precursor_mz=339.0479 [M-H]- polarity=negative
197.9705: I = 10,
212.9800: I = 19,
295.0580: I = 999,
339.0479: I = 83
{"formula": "C14H16N2O4S2", "fragments": "295.0580 C13H15N2O2S2-", "neutral_losses": "CO2 (carbon dioxide) to 295.0580", "smiles": "CCC1C(C(=O)O)CCN1S(=O)(=O)c1cnc2ccsc2c1", "instrument": "Orbitrap ID-X", "collision_energy": "NCE 20%"}
